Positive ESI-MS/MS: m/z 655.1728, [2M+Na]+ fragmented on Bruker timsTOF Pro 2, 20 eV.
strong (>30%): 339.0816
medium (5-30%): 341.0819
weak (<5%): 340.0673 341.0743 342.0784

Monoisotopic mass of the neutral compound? 316.0915
Which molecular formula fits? C13H20N2O3S2
